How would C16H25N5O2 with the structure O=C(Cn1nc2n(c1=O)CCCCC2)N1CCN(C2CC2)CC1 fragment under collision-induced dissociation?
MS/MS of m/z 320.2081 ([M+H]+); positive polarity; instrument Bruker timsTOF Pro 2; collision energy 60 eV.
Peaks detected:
m/z,int,assignment
166.098,73,C8H12N3O+
127.123,2,C7H15N2+
98.096,3,C6H12N+
96.081,100,C6H10N+
94.065,4,C6H8N+
84.081,3,C5H10N+
81.057,4,C5H7N+
80.050,2,C5H6N+
79.054,7,C6H7+
77.038,4,C6H5+
69.070,12,C5H9+
